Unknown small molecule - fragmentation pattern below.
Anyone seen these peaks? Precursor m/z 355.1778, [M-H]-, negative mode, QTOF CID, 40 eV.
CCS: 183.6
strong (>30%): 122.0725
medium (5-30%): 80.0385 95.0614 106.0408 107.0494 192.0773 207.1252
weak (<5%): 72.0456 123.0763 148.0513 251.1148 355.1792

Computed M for [M-H]-: 355.1778 + 1.0073 = 356.1851
A 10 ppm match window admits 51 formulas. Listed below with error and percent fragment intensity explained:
C19H24N4O3 +0.7 ppm, 100%
C16H25FN4O4 -2.5 ppm, 100%
C13H25N8O2P +3.6 ppm, 100%
C17H29N2O4P -4.0 ppm, 100%
Equal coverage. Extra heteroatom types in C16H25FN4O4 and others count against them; C19H24N4O3 stands (+0.7 ppm, RDBE 10).
Fragment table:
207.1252 C10H15N4O-, loss of C9H8O2
192.0773 C9H10N3O2-, loss of C10H13NO
122.0725 C6H8N3-, loss of C13H15NO3
106.0408 C5H4N3-, loss of C14H19NO3
80.0385 C4H4N2-, loss of C15H19N2O3
Fragment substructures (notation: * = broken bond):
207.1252 *C1CCC(C(=O)N(*)C)N1c1cnn(C)c1
192.0773 *C1CCC(C(=O)O)N1c1cnn(C)c1
80.0385 *c1cnn(C)c1
So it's O=C(C1CCC(C(=O)O)N1c1cnn(C)c1)N(C)Cc1ccccc1C, which fits C19H24N4O3.
